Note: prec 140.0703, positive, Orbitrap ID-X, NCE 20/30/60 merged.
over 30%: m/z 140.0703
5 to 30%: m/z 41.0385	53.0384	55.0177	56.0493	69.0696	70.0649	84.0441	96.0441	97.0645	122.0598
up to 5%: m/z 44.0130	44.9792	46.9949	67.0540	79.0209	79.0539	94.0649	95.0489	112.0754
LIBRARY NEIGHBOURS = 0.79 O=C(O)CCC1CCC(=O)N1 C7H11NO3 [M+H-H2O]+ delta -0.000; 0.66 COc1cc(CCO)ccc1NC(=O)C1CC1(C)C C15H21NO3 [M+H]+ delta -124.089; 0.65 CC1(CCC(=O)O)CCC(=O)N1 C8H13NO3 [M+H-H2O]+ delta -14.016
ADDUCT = [M+H]+
NEUTRAL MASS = 139.0633
FORMULA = C7H9NO2
PRECURSOR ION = C7H10NO2+
NEUTRAL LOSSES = H2O (water) to 122.0598; CHNO (isocyanic acid) to 97.0645
CLASS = Organoheterocyclic compounds > Pyrrolizidines > Pyrrolizidinones
NAME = Rolziracetam
SMILES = O=C1CCC2CCC(=O)N12
